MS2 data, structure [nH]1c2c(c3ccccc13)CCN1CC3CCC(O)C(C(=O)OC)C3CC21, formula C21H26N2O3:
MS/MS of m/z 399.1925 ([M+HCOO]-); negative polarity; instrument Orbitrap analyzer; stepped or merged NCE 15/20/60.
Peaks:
peak_mz,relative abundance %,label
44.9976,100,CHO2-
156.0808,3,C11H10N-
169.0764,5,C11H9N2-
185.1074,2,C12H13N2-
259.0530,3,
277.1699,2,C19H21N2-
293.1648,11,C19H21N2O-
303.1494,4,C20H19N2O-
321.1600,4,C20H21N2O2-
353.1856,74,C21H25N2O3-
